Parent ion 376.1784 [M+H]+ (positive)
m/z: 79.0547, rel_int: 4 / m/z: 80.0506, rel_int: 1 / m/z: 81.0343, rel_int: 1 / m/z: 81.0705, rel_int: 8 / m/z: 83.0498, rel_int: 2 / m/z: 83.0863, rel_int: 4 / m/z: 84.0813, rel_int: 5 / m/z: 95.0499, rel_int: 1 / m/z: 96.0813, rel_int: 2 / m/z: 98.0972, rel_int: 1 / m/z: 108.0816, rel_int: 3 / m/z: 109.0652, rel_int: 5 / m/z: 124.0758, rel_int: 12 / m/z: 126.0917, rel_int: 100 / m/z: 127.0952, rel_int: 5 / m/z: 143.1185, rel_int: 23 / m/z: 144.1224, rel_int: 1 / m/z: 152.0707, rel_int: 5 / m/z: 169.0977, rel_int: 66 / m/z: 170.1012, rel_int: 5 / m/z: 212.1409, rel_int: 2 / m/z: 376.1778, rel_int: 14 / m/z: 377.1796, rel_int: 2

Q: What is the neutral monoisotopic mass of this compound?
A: 375.1707
Q: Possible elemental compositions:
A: C18H22FN5O3 (+1.2 ppm), C13H25F4N5OS (-1.3 ppm), C12H24F3N5O5 (-4.9 ppm), C11H27FN5O6P (+7.5 ppm); 71 CHNOPSFCl formulas within 10 ppm
Q: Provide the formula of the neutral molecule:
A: C18H22FN5O3
Q: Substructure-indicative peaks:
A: 84.0813 = tetrahydropyridinium (piperidine type)
Q: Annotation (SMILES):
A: CC(NC(=O)N1CCCC(CC(N)=O)C1)c1nc(-c2cccc(F)c2)no1
Q: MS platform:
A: Bruker timsTOF Pro 2
Q: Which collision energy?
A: stepped 20/40/60 eV
Q: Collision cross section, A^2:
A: 188.7
